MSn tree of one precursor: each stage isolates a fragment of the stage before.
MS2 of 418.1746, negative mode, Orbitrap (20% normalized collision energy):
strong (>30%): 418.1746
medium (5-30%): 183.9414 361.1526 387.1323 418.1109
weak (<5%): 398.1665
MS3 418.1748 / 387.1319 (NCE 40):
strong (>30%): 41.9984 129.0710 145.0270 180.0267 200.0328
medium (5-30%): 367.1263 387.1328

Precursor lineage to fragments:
C22H23F3N3O2-, minus CH5N gives C21H18F3N2O2-
{"adduct": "[M-H]-", "formula": "C22H24F3N3O2", "smiles": "CNC(=O)N1CCCC(c2cccc(C(=O)NCc3ccc(C(F)(F)F)cc3)c2)C1", "name": "N-METHYL-3-[3-({[4-(TRIFLUOROMETHYL)PHENYL]METHYL}CARBAMOYL)PHENYL]PIPERIDINE-1-CARBOXAMIDE"}
